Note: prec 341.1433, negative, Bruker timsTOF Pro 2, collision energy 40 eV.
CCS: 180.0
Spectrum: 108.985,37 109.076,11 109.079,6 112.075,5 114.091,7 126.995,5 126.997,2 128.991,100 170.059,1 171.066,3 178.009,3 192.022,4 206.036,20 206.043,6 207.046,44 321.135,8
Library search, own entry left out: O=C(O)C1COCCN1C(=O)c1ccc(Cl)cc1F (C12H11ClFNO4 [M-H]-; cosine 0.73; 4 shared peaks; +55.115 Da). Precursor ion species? [M-H]-. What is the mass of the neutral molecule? 342.1510. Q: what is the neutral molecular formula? C17H24ClFN2O2. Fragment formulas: 206.036 C11H9ClNO-; 128.991 C6H3ClF-; 108.985 C6H2Cl-. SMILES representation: CC(C)C(NC(=O)N1CCCC(CO)C1)c1ccc(Cl)cc1F.
